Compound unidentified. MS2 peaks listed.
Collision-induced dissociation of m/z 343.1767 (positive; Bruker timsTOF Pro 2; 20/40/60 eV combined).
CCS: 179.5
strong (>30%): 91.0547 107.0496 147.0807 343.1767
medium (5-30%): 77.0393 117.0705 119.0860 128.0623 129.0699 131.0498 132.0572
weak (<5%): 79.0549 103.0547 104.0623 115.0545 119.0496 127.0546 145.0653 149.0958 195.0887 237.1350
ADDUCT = [M+H]+
FORMULA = C18H22N4O3
SMILES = Nc1nnc(C23COCC2CN(Cc2ccccc2OC2CC2)C3)o1
